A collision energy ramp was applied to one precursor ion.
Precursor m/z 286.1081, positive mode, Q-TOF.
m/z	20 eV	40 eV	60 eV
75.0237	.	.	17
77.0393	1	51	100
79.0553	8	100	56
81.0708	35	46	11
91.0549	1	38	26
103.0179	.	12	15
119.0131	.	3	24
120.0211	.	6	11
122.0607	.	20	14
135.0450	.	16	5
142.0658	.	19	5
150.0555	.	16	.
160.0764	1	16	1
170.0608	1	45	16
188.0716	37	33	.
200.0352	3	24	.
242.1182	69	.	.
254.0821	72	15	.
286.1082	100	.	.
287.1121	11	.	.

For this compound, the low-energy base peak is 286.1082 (C16H16NO4+) and the high-energy base peak is 77.0393 (C6H5+).
1. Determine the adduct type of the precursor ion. [M+H]+
2. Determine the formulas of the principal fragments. 254.0821 C15H12NO3+, 242.1182 C15H16NO2+, 200.0352 C11H6NO3+, 188.0716 C11H10NO2+, 170.0608 C11H8NO+, 160.0764 C10H10NO+, 150.0555 C8H8NO2+, 142.0658 C10H8N+
3. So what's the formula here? C16H15NO4
4. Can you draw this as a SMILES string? O=C1C2CC=CCC2C(=O)N1c1ccc(C(=O)OC)cc1
5. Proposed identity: methyl 4-(1,3-dioxo-2,3,3a,4,7,7a-hexahydro-1H-isoindol-2-yl)benzoate
